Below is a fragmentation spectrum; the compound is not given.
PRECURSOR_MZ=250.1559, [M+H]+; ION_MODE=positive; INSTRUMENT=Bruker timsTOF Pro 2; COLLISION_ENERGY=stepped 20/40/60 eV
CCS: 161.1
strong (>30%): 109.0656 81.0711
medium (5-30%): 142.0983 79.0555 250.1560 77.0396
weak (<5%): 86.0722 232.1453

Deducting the [M+H]+ adduct from the precursor gives 250.1559 - 1.0073 = 249.1486 Da.
Against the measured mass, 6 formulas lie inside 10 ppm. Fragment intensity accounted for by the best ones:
C10H20FN3O3 -1.0 ppm, 100%
C11H24NO3P -3.0 ppm, 31%
C13H19N3O2 +3.6 ppm, 100%
C10H23N3O2S -9.9 ppm, 31%
Coverage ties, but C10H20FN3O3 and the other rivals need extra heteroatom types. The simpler C13H19N3O2 is right (+3.6 ppm; RDBE 6).
Annotated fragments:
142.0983 C6H12N3O+, loss of C7H8O
109.0656 C7H9O+, loss of C6H11N3O
81.0711 C6H9+, loss of C7H11N3O2
79.0555 C6H7+, loss of C7H13N3O2
77.0396 C6H5+, loss of C7H15N3O2
Annotation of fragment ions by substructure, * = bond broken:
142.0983 *NCCc1noc(CC)n1
109.0656 *C(=O)C1C2CCCC21
81.0711 *C1C2CCCC12
79.0555 *C1C2CCCC12
We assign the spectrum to N-[2-(5-ethyl-1,2,4-oxadiazol-3-yl)ethyl]bicyclo[3.1.0]hexane-6-carboxamide, formula C13H19N3O2, SMILES CCc1nc(CCNC(=O)C2C3CCCC32)no1.
Record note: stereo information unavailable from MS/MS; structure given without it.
